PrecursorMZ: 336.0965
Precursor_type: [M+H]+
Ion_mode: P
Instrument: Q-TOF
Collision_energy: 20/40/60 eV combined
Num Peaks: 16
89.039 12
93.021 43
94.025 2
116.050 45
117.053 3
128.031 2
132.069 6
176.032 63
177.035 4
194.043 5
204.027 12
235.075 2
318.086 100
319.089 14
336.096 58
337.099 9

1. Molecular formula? C16H12F3N3O2
2. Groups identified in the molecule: amide, benzene ring, pyridine, indole, trifluoromethyl
3. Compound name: N-(1H-indol-5-yl)-6-(2,2,2-trifluoroethoxy)pyridine-2-carboxamide
4. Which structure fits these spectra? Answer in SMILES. O=C(Nc1ccc2[nH]ccc2c1)c1cccc(OCC(F)(F)F)n1
